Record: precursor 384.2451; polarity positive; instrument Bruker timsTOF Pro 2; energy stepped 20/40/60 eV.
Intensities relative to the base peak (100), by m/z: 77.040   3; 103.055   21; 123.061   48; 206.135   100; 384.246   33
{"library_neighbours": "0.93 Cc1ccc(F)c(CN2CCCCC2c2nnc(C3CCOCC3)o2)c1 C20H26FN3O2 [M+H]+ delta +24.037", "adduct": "[M+H]+", "formula": "C23H30FN3O", "fragments": "206.135 C13H17FN+; 123.061 C8H8F+", "smiles": "CN(C)C(=O)Cc1ccc(NC2CCN(CCc3ccc(F)cc3)CC2)cc1"}
